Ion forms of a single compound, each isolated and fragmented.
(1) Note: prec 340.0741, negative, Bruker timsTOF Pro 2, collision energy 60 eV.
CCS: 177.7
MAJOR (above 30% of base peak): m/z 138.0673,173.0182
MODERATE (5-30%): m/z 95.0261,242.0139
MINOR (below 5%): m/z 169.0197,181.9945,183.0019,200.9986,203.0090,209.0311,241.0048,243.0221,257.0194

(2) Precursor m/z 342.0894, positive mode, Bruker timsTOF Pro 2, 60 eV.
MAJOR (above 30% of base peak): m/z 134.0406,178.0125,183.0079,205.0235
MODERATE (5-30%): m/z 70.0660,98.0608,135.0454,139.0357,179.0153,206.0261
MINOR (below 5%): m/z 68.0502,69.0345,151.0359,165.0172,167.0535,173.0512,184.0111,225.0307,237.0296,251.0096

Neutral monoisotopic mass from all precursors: 341.0814 from 340.0741 as [M-H]-, 341.0821 from 342.0894 as [M+H]+.
Elemental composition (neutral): C15H14F3N3OS
Product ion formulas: from the [M+H]+ precursor, 237.0296 C11H7F2N2S+; 205.0235 C10H6FN2S+; 98.0608 C5H8NO+; 70.0660 C4H8N+; 69.0345 C4H5O+
Best-matching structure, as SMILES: C1CNCC1C(=O)Nc1nc(-c2ccccc2C(F)(F)F)cs1
